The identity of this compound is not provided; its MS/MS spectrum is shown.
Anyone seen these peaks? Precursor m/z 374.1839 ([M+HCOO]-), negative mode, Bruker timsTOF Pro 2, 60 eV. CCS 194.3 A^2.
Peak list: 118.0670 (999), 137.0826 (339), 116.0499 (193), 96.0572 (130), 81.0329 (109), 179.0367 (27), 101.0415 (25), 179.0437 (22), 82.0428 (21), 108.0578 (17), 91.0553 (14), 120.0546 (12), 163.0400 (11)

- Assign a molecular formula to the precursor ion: C18H24N5O4-
- What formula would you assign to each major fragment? 137.0826 C6H9N4-, 118.0670 C8H8N-, 116.0499 C8H6N-, 96.0572 C4H6N3-, 81.0329 C5H5O-
- Propose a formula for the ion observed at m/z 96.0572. C4H6N3-
- Molecular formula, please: C17H23N5O2
- What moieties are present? urea; benzene ring
- What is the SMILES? CCOC(CNC(=O)NC1CCc2ncnn2C1)c1ccccc1
